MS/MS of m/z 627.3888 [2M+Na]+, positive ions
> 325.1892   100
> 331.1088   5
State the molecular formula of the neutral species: C18H26N2O2. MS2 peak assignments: 325.1892 C18H26N2NaO2+. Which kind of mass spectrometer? Bruker timsTOF Pro 2. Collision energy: 40 eV. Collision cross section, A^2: 251.7.
